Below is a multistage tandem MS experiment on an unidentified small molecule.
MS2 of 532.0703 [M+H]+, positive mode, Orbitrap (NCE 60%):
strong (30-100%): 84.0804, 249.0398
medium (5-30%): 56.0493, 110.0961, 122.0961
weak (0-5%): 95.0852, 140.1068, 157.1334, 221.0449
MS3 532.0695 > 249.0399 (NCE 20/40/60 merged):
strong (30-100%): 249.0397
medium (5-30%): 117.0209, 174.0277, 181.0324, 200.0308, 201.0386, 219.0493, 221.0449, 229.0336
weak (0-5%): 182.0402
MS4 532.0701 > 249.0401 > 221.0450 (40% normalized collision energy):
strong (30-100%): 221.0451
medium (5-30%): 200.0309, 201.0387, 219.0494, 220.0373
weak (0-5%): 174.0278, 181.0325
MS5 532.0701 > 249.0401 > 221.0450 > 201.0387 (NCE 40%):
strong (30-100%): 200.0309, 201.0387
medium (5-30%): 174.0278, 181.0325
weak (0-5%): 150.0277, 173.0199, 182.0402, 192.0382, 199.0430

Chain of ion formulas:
C21H22F3IN3O2+ -(C8H16IN2O)-> C13H6F3NO+ -(CO)-> C12H6F3N+ -(FH)-> C12H5F2N+
{"formula": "C21H21F3IN3O2", "smiles": "C(=O)(c1ccc(F)c(F)c1Nc1ccc(I)cc1F)N1CC(O)(C2CCCCN2)C1", "name": "Cobimetinib"}
